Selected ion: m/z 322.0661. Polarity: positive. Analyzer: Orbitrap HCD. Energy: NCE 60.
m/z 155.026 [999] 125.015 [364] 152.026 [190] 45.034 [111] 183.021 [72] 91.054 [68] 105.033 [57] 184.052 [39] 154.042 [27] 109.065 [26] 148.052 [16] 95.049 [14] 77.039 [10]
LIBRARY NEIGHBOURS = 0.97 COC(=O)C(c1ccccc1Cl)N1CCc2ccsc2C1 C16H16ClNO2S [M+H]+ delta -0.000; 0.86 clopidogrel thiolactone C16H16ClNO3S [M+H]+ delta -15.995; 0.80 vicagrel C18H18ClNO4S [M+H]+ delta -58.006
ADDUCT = [M+H]+
CANDIDATE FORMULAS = C14H9F6NO (0.0 ppm), C16H16ClNO2S (-0.6 ppm), C7H18ClFN5O2PS (-1.0 ppm), C12H14F3N3S2 (+2.2 ppm), C9H13ClFN7OS (+4.2 ppm); 37 CHNOPSFCl formulas within 5 ppm
FORMULA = C16H16ClNO2S
SMILES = COC(=O)C(c1ccccc1Cl)N1CCc2sccc2C1
NAME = clopidogrel
